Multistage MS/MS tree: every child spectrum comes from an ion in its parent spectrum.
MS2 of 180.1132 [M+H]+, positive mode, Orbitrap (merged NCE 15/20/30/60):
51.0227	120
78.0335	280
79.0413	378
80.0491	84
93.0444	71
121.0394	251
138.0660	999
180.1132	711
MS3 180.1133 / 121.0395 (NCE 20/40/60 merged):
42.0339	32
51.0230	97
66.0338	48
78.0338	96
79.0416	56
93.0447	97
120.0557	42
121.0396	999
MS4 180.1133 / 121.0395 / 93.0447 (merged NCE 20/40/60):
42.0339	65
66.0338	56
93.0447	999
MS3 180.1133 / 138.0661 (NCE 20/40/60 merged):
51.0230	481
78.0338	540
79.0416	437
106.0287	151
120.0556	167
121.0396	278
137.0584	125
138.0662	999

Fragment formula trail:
C9H14N3O+, minus C3H9N gives C6H5N2O+, minus CO gives C5H5N2+
C9H14N3O+, minus C3H6 gives C6H8N3O+
Elemental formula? C9H13N3O. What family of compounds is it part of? Pyridines and derivatives / Pyridinecarboxylic acids and derivatives. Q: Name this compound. iproniazid. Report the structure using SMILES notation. c1cnccc1C(=O)NNC(C)C.
